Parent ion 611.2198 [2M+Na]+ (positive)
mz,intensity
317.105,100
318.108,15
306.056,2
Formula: C13H18N4O2S
Instrument: Bruker timsTOF Pro 2
Collision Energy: 20 eV
Ccs: 239.3
